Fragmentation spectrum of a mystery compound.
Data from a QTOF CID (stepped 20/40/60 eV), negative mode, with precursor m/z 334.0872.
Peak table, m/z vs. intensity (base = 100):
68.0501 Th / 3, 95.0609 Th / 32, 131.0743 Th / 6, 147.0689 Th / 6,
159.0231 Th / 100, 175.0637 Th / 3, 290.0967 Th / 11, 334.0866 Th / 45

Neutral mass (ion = [M-H]-): 334.0872 + 1.0073 = 335.0945 Da.
75 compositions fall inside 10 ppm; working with C15H17N3O4S (+1.5 ppm; RDBE 9).
MS2 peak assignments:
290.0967 C14H16N3O2S-, loss of carbon dioxide (CO2)
159.0231 C5H7N2O2S-, loss of C10H9NO2
147.0689 C9H9NO-, loss of C6H7N2O3S
131.0743 C9H9N-, loss of C6H7N2O4S
95.0609 C5H7N2-, loss of C10H9NO4S
Cleavage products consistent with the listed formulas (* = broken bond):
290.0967 *c1cccc2c1CCCN2S(=O)(=O)c1c(C)cnn1C
159.0231 *S(=O)(=O)c1c(C)cnn1C
131.0743 *c1cccc2c1CCCN2*
95.0609 *c1c(C)cnn1C
Formula C15H17N3O4S - structure Cc1cnn(C)c1S(=O)(=O)N1CCCc2c(C(=O)O)cccc21.
